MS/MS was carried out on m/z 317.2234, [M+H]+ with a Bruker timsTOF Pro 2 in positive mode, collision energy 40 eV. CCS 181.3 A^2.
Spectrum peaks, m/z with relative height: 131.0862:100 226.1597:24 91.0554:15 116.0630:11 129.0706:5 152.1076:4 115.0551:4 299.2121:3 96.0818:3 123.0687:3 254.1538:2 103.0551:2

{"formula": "C19H28N2O2", "smiles": "CN(C)C(=O)CC1(O)CCCN(Cc2cccc(C3CC3)c2)C1"}
